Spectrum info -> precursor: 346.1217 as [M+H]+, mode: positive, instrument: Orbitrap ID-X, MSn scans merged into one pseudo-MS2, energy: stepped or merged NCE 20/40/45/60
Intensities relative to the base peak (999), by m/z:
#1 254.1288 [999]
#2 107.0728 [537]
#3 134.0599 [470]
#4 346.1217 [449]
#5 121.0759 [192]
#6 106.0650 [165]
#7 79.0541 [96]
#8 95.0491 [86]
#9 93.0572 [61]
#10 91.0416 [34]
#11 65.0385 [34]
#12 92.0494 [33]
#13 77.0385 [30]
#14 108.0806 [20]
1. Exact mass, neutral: 345.1147
2. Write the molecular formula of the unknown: C17H19N3O3S
3. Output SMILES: Cc1ccc(CC(=O)Nc2cccc(N3CCCS3(=O)=O)c2)cn1
